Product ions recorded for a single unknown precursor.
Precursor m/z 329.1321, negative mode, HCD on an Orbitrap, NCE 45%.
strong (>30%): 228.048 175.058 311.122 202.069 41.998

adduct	[M-H]-
neutral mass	330.1402
precursor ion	C18H21N2O2S-
fragments	311.122 C18H19N2OS-, 228.048 C13H10NOS-, 202.069 C12H12NS-, 41.998 CNO-
neutral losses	H2O (water) to 311.122
diagnostic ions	41.998 = cyanate
formula	C18H22N2O2S
rdbe	9
groups	amide, benzene ring, thiophene
smiles	Cc1c(Cc2ccccc2)sc(NC(=O)C(C)(C)C)c1C(N)=O
